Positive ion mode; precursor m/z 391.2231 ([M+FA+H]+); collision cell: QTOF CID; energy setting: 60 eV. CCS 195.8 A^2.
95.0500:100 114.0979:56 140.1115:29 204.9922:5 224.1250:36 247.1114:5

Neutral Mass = 344.2100
Candidate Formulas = C20H28N2O3 (+1.0 ppm), C10H29FN8O2S (-4.3 ppm), C18H27F3N2O (+8.1 ppm); 26 CHNOPSFCl formulas within 10 ppm
Formula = C20H28N2O3
Groups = amide, lactam, benzene ring, piperidine
Smiles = C1CCCC(=O)N1C1CCN(C(=O)Cc2ccc(OCC)cc2)CC1
